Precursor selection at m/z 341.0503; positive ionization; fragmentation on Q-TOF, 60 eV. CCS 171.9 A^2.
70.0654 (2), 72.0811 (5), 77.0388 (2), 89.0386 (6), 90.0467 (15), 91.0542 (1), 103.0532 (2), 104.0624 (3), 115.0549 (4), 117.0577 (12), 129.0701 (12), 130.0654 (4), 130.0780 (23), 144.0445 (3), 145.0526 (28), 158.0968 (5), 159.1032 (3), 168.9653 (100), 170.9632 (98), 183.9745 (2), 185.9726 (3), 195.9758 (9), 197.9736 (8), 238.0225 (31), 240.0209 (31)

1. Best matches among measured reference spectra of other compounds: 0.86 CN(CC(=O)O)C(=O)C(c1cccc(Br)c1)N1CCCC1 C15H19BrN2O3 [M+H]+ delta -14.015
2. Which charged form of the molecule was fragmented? [M+H]+
3. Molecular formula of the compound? C14H17BrN2O3
4. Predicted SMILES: O=C(O)CNC(=O)C(c1cccc(Br)c1)N1CCCC1
